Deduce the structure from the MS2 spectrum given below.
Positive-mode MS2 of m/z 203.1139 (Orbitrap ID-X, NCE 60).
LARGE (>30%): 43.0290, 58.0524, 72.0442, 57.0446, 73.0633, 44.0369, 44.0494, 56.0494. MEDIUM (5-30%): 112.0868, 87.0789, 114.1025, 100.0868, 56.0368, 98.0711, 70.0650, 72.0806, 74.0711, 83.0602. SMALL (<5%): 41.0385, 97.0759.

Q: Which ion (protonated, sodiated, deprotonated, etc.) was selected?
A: [M]+
Q: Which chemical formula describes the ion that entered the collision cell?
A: C7H15N4O3+
Q: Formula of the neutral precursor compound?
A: C7H15N4O3+
Q: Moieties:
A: guanidine
Q: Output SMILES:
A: CN=C(NCC1CCOC1)N[N+](=O)O
Q: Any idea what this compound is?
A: (+)-Dinotefuran
